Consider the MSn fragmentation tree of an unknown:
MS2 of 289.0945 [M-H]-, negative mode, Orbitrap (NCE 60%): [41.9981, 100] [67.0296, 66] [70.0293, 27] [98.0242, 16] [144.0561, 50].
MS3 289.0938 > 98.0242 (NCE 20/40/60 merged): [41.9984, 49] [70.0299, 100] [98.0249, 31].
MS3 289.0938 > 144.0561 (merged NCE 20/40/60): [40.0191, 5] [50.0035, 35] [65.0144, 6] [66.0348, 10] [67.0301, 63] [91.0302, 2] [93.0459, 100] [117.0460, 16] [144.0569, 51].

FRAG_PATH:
C13H13N4O4- -(C9H9N3O2)-> C4H4NO2-
C13H13N4O4- -(C5H7NO4)-> C8H6N3-
FORMULA: C13H14N4O4
SMILES: CC(O)(CNC(=O)c1ccc(-n2ccnc2)nc1)C(=O)O
